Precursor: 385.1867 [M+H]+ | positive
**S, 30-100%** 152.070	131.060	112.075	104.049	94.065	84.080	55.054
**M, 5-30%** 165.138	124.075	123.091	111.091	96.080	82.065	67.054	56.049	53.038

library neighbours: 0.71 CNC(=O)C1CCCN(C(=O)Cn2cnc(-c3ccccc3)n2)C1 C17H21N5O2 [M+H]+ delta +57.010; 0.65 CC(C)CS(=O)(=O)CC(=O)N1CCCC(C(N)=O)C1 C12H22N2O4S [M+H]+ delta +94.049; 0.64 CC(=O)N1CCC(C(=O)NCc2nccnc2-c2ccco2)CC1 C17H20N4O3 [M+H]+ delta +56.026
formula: C20H24N4O4
groups: amide, benzene ring, piperidine
smiles: O=C(NCC1CC1)C1CCCN(C(=O)Cn2nc(-c3ccccc3)oc2=O)C1
instrument: Orbitrap ID-X
collision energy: 60% (normalized)
